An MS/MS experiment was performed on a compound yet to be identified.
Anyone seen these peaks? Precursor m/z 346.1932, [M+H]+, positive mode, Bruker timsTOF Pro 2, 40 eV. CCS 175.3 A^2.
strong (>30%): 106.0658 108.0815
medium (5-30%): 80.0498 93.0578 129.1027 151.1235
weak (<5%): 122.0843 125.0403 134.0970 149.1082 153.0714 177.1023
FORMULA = C19H24FN3O2
SMILES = CCN(C(=O)NC(C)COc1ccccc1F)C(C)c1cccnc1
